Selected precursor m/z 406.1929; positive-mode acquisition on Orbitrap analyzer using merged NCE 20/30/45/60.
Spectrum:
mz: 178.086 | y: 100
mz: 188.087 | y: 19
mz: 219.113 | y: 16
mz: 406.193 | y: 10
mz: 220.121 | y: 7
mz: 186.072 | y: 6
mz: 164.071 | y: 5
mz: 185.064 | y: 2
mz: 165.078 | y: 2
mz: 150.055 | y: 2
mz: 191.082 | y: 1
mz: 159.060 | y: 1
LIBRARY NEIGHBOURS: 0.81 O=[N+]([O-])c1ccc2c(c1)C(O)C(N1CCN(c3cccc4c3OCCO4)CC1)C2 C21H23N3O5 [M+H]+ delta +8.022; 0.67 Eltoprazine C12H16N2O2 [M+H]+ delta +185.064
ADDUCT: [M+H]+
FORMULA: C24H24FN3O2
PRECURSOR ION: C24H25FN3O2+
FRAGMENTS: 219.113 C12H15N2O2+, 188.087 C12H11FN+, 178.086 C10H12NO2+
NAME: Adoprazine
SMILES: Fc1ccc(-c2cncc(CN3CCN(c4cccc5c4OCCO5)CC3)c2)cc1
